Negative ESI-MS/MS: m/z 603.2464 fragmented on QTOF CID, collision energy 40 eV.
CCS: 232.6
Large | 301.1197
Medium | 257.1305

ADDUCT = [2M-H]-
FORMULA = C16H18N2O4
FRAGMENTS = 301.1197 C16H17N2O4-, 257.1305 C15H17N2O2-
SMILES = C1C(C(=O)O)CCN1C(=O)c1cccc(N2CCCC2=O)c1
